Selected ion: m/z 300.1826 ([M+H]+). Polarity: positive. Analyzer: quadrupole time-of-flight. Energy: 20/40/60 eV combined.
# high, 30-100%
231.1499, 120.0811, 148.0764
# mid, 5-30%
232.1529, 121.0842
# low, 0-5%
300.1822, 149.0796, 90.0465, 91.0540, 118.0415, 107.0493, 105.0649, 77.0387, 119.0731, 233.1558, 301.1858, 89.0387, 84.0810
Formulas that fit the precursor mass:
C8H23ClFN9 (+1.4 ppm), C16H21N5O (+2.4 ppm), C11H27FN3O3P (-7.0 ppm); 16 CHNOPSFCl formulas within 10 ppm
Which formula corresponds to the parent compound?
C16H21N5O
Assign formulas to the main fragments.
231.1499 C14H19N2O+; 148.0764 C9H10NO+; 120.0811 C8H10N+
Canonical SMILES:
CNC(=O)c1ccc(CN2CCCCC2c2nc[nH]n2)cc1
